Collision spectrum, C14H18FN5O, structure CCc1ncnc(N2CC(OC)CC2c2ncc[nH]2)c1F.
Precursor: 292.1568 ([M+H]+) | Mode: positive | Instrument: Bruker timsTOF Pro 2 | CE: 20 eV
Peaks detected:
69.046 | 5 = C3H5N2+
119.061 | 100
142.078 | 3 = C6H9FN3+
151.087 | 7 = C8H11N2O+
192.094 | 12 = C10H11FN3+
198.104 | 56 = C9H13FN3O+
224.120 | 38 = C11H15FN3O+
260.131 | 16 = C13H15FN5+
272.151 | 5 = C14H18N5O+
292.158 | 93 = C14H19FN5O+
CCS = 167.0
